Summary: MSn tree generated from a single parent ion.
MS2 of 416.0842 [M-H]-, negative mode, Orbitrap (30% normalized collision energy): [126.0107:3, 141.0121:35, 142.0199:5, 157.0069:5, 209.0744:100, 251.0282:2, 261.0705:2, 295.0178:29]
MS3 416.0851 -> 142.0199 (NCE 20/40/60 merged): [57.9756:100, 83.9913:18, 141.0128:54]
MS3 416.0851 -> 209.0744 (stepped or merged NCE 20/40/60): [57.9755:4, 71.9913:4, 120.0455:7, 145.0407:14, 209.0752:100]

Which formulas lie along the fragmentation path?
C20H19ClN3O3S- -(C15H13ClNO2)-> C5H6N2OS-
- What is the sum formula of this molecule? C20H20ClN3O3S
- Assigned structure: CNC(=S)N(Cc1ccc(OC)cc1)C1CC(=O)N(c2ccc(Cl)cc2)C1=O
- What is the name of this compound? N-[1-(4-chlorophenyl)-2,5-dioxo-3-pyrrolidinyl]-N-(4-methoxybenzyl)-N'-methylthiourea
